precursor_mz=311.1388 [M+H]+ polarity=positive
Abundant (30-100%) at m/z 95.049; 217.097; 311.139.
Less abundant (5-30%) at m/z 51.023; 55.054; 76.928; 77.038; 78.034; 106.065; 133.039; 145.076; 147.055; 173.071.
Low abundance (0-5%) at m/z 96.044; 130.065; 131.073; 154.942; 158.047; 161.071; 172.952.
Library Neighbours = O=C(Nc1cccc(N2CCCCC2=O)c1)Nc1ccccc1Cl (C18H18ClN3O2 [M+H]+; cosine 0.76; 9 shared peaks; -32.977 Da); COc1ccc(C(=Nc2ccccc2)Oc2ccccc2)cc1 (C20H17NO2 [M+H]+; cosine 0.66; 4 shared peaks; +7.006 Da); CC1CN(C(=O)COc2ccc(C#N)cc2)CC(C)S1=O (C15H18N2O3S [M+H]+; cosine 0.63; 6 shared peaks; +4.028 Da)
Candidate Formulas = C18H18N2O3 (-0.7 ppm), C15H22ClF3O (+1.3 ppm), C10H20ClFN6O2 (-1.6 ppm), C13H19ClN6O (+2.1 ppm), C13H18F4N2O2 (+3.5 ppm); 21 CHNOPSFCl formulas within 5 ppm
Formula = C18H18N2O3
Smiles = c1(OC(=O)Nc2ccc(N3CCCCC3=O)cc2)ccccc1
Instrument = Orbitrap ID-X, MSn scans merged into one pseudo-MS2
Collision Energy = merged NCE 20/30/40/60
